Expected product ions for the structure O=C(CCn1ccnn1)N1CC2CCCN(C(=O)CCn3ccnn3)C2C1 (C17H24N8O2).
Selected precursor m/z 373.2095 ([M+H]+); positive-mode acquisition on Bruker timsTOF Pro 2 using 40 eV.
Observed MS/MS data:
mass/charge: 96.046 96.082 98.060 108.081 110.097 124.051 125.108 134.097 136.113 151.124 153.103 163.124 165.109 179.118 181.134 205.134 207.113 235.145 276.173 304.178
Rel. Int.: 0.04 0.07 0.04 0.04 0.28 0.14 0.07 0.04 0.05 0.04 0.44 0.09 0.03 0.15 0.18 0.07 1.00 0.36 0.03 0.29
Collision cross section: 179.6
